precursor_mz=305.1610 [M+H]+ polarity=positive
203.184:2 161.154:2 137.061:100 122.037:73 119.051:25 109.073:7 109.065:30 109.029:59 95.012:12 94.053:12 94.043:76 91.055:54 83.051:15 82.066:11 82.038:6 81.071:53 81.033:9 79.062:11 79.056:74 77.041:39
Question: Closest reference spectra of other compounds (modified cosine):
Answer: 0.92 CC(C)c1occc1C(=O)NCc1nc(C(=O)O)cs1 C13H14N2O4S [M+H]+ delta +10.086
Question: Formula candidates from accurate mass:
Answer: C15H20N4O3 (+0.6 ppm), C10H23F3N4OS (-2.4 ppm), C12H24ClF3N2O (+2.6 ppm), C14H24O7 (+5.0 ppm); 21 CHNOPSFCl formulas within 10 ppm
Question: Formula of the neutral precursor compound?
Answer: C15H20N4O3
Question: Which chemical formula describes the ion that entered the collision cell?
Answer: C15H21N4O3+
Question: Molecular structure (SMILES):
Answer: CC(C)c1occc1C(=O)N1CCC(O)(Cn2ccnn2)C1
Question: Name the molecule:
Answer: 1-[2-(propan-2-yl)furan-3-carbonyl]-3-[(1H-1,2,3-triazol-1-yl)methyl]pyrrolidin-3-ol
Question: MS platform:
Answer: Bruker timsTOF Pro 2
Question: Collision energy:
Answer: 60 eV
Question: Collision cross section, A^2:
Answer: 168.0
